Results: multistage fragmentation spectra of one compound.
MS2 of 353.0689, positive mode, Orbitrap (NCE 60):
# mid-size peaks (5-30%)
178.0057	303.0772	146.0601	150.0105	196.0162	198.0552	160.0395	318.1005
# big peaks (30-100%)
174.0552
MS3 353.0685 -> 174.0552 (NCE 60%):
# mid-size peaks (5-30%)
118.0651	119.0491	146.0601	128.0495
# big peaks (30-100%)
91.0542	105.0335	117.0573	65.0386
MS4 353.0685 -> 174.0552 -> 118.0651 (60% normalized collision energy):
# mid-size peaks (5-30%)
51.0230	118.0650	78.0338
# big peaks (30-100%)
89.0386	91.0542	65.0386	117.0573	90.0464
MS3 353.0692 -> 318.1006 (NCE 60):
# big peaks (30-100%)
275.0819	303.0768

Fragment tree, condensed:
C19H14ClN2O3+ -(C9H6ClNO)-> C10H8NO2+ -(C2O2)-> C8H8N+
C19H14ClN2O3+ -(Cl)-> C19H14N2O3+
So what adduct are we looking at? [M+H]+
Empirical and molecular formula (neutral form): C19H13ClN2O3
Putative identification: Antifungal agent 1
Structure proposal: Cn1c2c(c3cc(O)ccc31)C(=O)C(Nc1ccc(Cl)cc1)=CC2=O
